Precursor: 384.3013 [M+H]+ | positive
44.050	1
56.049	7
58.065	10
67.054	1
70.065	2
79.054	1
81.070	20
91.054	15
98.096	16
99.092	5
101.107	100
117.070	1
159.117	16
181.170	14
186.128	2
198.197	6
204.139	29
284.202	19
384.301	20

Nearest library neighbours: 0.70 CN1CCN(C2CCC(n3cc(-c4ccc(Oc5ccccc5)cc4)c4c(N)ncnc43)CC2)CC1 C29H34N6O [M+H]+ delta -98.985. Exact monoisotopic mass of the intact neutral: 383.2937. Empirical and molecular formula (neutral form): C24H37N3O. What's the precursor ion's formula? C24H38N3O+. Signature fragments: 91.054 = benzyl/tropylium. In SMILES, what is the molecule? C1CC(C(=O)NC2CCC(N3CCN(C)CC3)CC2)CCC1c1ccccc1. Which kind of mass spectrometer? Orbitrap ID-X. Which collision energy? NCE 45.
